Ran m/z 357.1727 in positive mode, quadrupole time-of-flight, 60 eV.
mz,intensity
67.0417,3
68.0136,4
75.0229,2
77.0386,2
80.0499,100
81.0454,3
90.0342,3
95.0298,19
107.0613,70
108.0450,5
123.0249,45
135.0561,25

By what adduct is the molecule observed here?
[M+H]+
What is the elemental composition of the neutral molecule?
C19H21FN4O2
Annotation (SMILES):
O=C(c1ccc(F)cc1)N1CCCN(C(=O)c2c[nH]nc2C2CC2)CC1
